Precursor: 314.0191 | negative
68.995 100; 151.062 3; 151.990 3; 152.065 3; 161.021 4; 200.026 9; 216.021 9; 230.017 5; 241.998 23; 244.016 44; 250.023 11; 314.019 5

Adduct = [M-H]-
Formula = C14H9ClF3NO2
Fragments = 250.023 C13H7ClF2N-; 244.016 C13H7ClNO2-; 241.998 C11H4ClF3N-; 216.021 C12H7ClNO-; 68.995 CF3-
Np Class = Alkaloids; Tryptophan alkaloids
Smiles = O=C1Nc2ccc(Cl)cc2C(C#CC2CC2)(C(F)(F)F)O1
Name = efavirenz
Reported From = Stachybotrys chartarum
Instrument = Orbitrap ID-X
Collision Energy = NCE 30%
